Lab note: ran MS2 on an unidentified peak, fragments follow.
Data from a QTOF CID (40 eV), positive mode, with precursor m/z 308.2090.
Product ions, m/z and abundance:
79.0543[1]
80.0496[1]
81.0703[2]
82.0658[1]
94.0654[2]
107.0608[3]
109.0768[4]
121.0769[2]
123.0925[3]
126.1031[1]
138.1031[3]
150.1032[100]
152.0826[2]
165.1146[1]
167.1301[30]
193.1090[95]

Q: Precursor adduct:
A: [M+H]+
Q: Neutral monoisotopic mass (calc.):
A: 307.2008
Q: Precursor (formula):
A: C15H26N5O2+
Q: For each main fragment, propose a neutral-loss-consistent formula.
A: 193.1090 C9H13N4O+, 167.1301 C8H15N4+, 150.1032 C8H12N3+, 138.1031 C7H12N3+, 109.0768 C6H9N2+
Q: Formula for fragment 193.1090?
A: C9H13N4O+
Q: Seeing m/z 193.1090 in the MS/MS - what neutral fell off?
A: C6H13NO
Q: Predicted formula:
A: C15H25N5O2
Q: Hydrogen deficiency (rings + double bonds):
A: 6
Q: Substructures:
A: alcohol, aniline nitrogen, urea, pyrimidine
Q: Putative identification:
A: 1-{[2-(dimethylamino)-6-methylpyrimidin-4-yl]methyl}-3-[2-(1-hydroxycyclobutyl)ethyl]urea
Q: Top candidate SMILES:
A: N(Cc1cc(C)nc(N(C)C)n1)C(=O)NCCC1(O)CCC1
